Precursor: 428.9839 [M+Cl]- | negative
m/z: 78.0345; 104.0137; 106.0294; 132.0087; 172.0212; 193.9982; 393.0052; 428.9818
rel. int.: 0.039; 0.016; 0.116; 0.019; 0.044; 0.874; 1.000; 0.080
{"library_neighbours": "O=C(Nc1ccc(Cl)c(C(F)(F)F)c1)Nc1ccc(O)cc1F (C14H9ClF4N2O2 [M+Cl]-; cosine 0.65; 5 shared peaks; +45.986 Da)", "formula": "C15H8ClF5N2O3", "fragments": "393.0052 C15H7ClF5N2O3-, 193.9982 C7H4ClF3N-, 172.0212 C7H4F2NO2-, 106.0294 C6H4NO-, 78.0345 C5H4N-", "neutral_losses": "ClH (hydrogen chloride) to 393.0052", "groups": "urea; benzene ring; trifluoromethyl; aryl chloride", "smiles": "c1cc2c(cc1NC(=O)Nc1ccc(Cl)c(C(F)(F)F)c1)OC(F)(F)O2", "instrument": "Orbitrap ID-X", "collision_energy": "stepped or merged NCE 15/20/60"}
